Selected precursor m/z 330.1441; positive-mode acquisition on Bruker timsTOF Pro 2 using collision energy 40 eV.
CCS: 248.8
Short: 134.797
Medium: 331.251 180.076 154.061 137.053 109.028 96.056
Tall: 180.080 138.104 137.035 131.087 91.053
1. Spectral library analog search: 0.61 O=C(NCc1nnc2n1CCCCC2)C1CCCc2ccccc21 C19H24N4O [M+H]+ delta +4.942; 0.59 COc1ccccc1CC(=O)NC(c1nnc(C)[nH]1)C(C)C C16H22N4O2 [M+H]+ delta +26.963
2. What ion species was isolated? [M+H]+
3. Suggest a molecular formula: C17H19N3O4
4. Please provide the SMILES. c1ccccc1CC(C(=O)O)C(C)NC(=O)c1ccc(=O)n(C)n1
